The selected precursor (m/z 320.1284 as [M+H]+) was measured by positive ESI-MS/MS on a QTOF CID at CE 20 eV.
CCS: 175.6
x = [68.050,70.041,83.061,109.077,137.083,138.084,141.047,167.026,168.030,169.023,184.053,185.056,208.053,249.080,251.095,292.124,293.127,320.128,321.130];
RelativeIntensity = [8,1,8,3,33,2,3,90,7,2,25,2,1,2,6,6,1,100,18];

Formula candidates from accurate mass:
C12H18F5NO3 (+1.4 ppm), C15H18ClN5O (+3.6 ppm), C11H23ClFNO6 (+4.2 ppm), C10H24ClFN3O3P (-5.2 ppm), C12H21F4NO2S (-5.6 ppm); 48 CHNOPSFCl formulas within 10 ppm
Which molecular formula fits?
C15H18ClN5O
From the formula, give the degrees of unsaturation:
9
SMILES:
Cc1cc(Cl)c(C(=O)NC2CNCC2n2ccnn2)cc1C
